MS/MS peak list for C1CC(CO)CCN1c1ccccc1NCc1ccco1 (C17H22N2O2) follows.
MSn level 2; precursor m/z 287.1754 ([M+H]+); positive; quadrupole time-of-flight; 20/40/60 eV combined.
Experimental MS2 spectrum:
206.142 [1.000] [C12H18N2O+]  81.034 [0.277] [C5H5O+]  119.061 [0.275] [C7H7N2+]  205.134 [0.256] [C12H17N2O+]  287.176 [0.148] [C17H23N2O2+]  121.077 [0.131] [C7H9N2+]  130.066 [0.125] [C9H8N+]  108.069 [0.120] [C6H8N2+]  147.092 [0.084] [C9H11N2+]  175.124 [0.077] [C11H15N2+]  107.061 [0.049] [C6H7N2+]  203.118 [0.039] [C12H15N2O+]  158.097 [0.037] [C11H12N+]  94.065 [0.035] [C6H8N+]  204.126 [0.033] [C12H16N2O+]
Collision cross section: 162.3
